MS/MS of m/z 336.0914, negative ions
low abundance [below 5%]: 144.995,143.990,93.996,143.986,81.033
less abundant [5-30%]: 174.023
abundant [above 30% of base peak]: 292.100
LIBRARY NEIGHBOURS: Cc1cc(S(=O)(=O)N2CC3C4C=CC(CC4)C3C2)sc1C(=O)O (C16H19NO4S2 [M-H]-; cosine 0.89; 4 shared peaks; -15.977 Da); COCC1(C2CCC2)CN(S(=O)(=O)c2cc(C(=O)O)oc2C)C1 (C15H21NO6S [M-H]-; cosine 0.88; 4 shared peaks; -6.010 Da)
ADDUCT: [M-H]-
NEUTRAL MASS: 337.0984
FORMULA: C16H19NO5S
FRAGMENTS: 292.100 C15H18NO3S-; 174.023 C6H8NO3S-; 144.995 C5H5O3S-
SMILES: Cc1ccccc1C(C)N(C)S(=O)(=O)c1cc(C(=O)O)oc1C
NAME: 5-methyl-4-{methyl[(1R)-1-(2-methylphenyl)ethyl]sulfamoyl}furan-2-carboxylic acid
INSTRUMENT: Bruker timsTOF Pro 2
COLLISION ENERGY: 20 eV
CCS: 201.8
